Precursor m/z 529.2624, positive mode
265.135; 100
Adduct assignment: [2M+H]+. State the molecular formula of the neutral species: C14H17FN2O2. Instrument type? Bruker timsTOF Pro 2. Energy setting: 20 eV. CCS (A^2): 226.6.
